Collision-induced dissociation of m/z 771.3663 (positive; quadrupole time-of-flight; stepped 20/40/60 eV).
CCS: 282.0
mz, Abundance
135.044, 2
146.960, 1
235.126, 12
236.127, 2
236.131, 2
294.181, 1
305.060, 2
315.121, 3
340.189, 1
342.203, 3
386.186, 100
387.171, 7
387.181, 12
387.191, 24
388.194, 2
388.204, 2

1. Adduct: [2M+H]+
2. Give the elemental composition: C21H24FN3O3
3. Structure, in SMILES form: CCN1CCN(c2ccc(C(=O)NC(C(=O)O)c3ccccc3)cc2F)CC1
